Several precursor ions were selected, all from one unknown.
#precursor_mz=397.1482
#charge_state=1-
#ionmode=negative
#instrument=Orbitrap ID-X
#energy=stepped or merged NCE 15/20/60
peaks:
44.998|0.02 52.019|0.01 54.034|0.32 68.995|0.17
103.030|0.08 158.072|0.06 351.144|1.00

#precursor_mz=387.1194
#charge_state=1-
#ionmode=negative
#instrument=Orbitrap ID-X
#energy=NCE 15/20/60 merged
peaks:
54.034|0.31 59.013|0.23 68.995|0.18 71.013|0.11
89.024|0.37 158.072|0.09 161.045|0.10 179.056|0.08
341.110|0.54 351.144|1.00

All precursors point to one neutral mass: 352.1500 from 397.1482 as [M+HCOO]-, 352.1500 from 387.1194 as [M+Cl]-.
FORMULA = C17H19F3N4O
FRAGMENTS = from the [M+Cl]- precursor, 161.045 C7H6F3N-; 158.072 C9H8N3-; 68.995 CF3-
SMILES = Cn1nc(-c2cccnc2)cc1C(=O)NC1(C(F)(F)F)CCCCC1
